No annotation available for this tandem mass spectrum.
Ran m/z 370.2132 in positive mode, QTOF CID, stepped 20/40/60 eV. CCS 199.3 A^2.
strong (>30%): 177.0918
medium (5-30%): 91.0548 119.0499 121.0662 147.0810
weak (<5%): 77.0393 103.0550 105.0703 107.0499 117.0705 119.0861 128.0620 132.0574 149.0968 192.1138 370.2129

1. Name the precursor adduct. [M+H]+
2. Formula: C21H27N3O3
3. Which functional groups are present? methoxy, secondary amine, benzene ring, pyridine, morpholine
4. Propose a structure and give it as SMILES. COc1cc2c(cc1CNCc1ccnc(N3CCOCC3)c1)OC(C)C2
